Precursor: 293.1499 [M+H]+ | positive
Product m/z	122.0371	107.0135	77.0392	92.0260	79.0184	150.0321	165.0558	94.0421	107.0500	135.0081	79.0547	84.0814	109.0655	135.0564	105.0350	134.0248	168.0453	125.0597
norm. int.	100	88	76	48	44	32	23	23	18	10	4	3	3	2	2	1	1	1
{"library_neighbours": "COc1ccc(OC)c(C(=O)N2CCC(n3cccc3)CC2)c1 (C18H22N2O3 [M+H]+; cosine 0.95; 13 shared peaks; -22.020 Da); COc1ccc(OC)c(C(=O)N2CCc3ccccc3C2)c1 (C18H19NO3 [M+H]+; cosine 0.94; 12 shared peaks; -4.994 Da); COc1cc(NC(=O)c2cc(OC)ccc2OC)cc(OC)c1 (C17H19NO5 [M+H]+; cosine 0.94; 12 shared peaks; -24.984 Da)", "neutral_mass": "292.1423", "candidate_formulas": "C15H20N2O4 (+1.1 ppm), C16H16N6 (-3.5 ppm), C16H21FN2S (+5.7 ppm), C8H17FN8O3 (+6.4 ppm), C14H23F2O2P (+7.7 ppm); 23 CHNOPSFCl formulas within 10 ppm", "formula": "C15H20N2O4", "precursor_ion": "C15H21N2O4+", "groups": "amide; lactam; methoxy; benzene ring", "smiles": "C1CCNC(=O)C(NC(=O)c2cc(OC)ccc2OC)C1", "name": "2,5-dimethoxy-N-(2-oxoazepan-3-yl)benzamide", "instrument": "Bruker timsTOF Pro 2", "collision_energy": "60 eV", "ccs": "167.4"}
